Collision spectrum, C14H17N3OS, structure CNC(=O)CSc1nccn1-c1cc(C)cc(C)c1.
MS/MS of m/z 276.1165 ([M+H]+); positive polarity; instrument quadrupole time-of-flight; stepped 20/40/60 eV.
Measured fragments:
m_z 91.0550; h 4 / m_z 115.0555; h 4 / m_z 116.0612; h 4 / m_z 130.0664; h 10 / m_z 131.0866; h 8 / m_z 143.0743; h 11 / m_z 144.0817; h 10 / m_z 145.0895; h 12 / m_z 158.0976; h 33 / m_z 183.0928; h 5 / m_z 184.1000; h 4 / m_z 188.0427; h 2 / m_z 203.0649; h 18 / m_z 217.0805; h 8 / m_z 245.0759; h 100 / m_z 276.1172; h 22
CCS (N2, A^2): 166.1
